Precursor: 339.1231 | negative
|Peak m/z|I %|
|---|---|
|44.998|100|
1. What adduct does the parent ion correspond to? [M+HCOO]-
2. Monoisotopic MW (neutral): 294.1249
3. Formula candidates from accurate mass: C11H22N2O5S (-0.2 ppm), C14H19ClN4O (+0.5 ppm), C14H27ClS2 (+2.1 ppm), C10H20FN4O3P (-2.7 ppm); 16 CHNOPSFCl formulas within 5 ppm
4. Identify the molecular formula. C11H22N2O5S
5. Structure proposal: C1CN(C(=O)OC(C)(C)C)CCN1S(=O)(=O)CCO
6. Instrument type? Orbitrap ID-X
7. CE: NCE 20
